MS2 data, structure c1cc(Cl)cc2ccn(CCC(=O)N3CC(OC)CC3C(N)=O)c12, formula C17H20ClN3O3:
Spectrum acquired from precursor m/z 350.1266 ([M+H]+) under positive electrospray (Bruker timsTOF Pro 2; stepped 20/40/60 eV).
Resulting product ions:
305.1058:100[C16H18ClN2O2+] 164.0267:69[C9H7ClN+] 100.0760:61[C5H10NO+] 68.0495:37[C4H6N+] 273.0796:14[C15H14ClN2O+] 190.0423:14[C11H9ClN+] 128.0501:8[C9H6N+] 129.0571:5[C9H7N+] 155.0727:5[C11H9N+] 154.0659:3[C11H8N+] 206.0363:3[C11H9ClNO+] 350.1270:3[C17H21ClN3O3+]
